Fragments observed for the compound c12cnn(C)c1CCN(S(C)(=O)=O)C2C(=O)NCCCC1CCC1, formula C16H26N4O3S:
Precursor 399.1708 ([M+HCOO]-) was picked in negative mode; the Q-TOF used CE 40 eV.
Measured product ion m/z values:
# above 30% of base peak
78.9862 [CH3O2S-]
# 5-30%
63.9625 [O2S-], 353.1608
# below 5%
119.0102, 70.0301 [C3H4NO-], 275.1771, 208.0892
Ion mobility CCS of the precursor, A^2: 192.7
